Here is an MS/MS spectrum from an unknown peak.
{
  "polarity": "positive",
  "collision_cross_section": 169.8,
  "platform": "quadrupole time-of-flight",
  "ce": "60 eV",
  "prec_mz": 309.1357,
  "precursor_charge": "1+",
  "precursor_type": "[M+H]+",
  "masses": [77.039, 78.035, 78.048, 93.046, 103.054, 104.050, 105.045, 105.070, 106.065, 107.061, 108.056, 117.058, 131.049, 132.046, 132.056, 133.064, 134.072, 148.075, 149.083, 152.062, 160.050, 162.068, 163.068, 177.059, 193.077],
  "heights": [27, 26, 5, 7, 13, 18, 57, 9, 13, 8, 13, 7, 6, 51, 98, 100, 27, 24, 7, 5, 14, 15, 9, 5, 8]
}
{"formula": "C17H16N4O2", "rdbe": "12", "groups": "amide, phenol, benzene ring, pyridine, pyrazole", "smiles": "Cc1[nH]nc2ncc(C(=O)N3CCCc4cccc(O)c43)cc12"}
